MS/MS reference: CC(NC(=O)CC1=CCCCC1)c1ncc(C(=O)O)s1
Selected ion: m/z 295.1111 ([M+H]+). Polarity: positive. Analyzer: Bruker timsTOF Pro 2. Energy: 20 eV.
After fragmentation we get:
95.086 42
123.080 11
129.996 6
156.012 66
158.007 3
173.038 100
175.034 6
295.111 24
CCS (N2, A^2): 169.9
